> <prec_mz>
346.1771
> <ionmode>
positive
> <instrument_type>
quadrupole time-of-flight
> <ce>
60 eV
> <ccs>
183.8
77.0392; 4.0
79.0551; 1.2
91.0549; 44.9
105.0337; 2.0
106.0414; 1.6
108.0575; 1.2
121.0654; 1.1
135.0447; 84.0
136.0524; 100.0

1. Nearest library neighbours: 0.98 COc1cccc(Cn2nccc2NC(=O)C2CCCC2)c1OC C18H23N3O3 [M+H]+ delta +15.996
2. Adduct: [M+H]+
3. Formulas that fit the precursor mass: C13H26F3N3O2S (+0.1 ppm), C18H23N3O4 (+2.8 ppm), C15H27N3O4S (-7.0 ppm), C15H24F5NO2 (-8.4 ppm), C14H25FN5O2P (-9.2 ppm); 48 CHNOPSFCl formulas within 10 ppm
4. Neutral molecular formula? C18H23N3O4
5. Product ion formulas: 136.0524 C6H6N3O+; 135.0447 C8H7O2+; 91.0549 C7H7+; 77.0392 C6H5+
6. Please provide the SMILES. COc1cccc(Cn2nccc2NC(=O)C2CCOCC2)c1OC
7. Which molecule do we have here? N-{1-[(2,3-dimethoxyphenyl)methyl]-1H-pyrazol-5-yl}oxane-4-carboxamide
